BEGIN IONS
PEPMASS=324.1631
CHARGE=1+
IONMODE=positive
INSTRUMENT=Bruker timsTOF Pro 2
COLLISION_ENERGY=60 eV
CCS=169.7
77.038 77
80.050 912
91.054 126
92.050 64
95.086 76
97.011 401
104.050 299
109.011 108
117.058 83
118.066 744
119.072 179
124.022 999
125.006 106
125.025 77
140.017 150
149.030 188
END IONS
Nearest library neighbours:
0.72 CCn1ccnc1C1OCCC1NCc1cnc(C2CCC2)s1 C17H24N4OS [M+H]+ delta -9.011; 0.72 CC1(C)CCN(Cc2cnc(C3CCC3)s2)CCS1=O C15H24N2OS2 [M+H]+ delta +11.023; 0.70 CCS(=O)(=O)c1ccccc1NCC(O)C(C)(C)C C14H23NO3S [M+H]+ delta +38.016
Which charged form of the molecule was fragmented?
[M+H]+
Candidate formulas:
C7H21ClF3N9 (-0.7 ppm), C17H25NO3S (+1.0 ppm), C11H26N5O2PS (+4.1 ppm), C10H19F6N5 (+4.2 ppm), C13H21N7OS (+9.3 ppm); 27 CHNOPSFCl formulas within 10 ppm
What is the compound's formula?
C17H25NO3S
Structure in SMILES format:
CCS(=O)(=O)c1ccccc1N1CCOCC2(CCCC2)C1
